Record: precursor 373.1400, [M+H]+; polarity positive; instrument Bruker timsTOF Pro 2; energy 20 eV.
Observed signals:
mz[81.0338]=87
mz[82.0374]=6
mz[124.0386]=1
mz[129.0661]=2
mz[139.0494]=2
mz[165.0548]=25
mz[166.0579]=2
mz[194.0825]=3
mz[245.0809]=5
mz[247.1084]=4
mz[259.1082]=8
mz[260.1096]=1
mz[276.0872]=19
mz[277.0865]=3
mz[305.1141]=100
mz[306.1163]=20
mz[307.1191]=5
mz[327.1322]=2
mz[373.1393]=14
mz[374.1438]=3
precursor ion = C19H21N2O6+
fragments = 305.1141 C15H17N2O5+, 165.0548 C9H9O3+, 81.0338 C5H5O+
formula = C19H20N2O6
rdbe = 11
smiles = O=C(O)COc1cccc(CNC(=O)C2CC(=O)N(Cc3ccco3)C2)c1
